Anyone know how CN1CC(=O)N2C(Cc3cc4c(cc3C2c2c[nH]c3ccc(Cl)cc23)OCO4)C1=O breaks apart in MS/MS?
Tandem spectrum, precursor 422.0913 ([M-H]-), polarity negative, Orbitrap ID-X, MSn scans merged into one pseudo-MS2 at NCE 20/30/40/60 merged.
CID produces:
**strong (> 30 %)** 150.0114 [C8H5ClN-],266.0368,296.0473,422.0896 [C22H17ClN3O4-]
**medium (5–30 %)** 267.0447,268.0525,294.0317,308.0473
**weak (≤ 5 %)** 230.0605 [C16H8NO-],265.0290,278.0367,334.0266
